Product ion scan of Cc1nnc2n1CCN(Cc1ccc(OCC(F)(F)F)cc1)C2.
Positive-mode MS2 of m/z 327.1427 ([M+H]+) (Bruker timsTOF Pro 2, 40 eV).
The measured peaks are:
m/z 189.0529 (I=100);
m/z 327.1431 (I=12);
m/z 111.0796 (I=8);
m/z 110.0719 (I=6);
m/z 138.0903 (I=5);
m/z 137.0827 (I=4);
m/z 107.0497 (I=3)
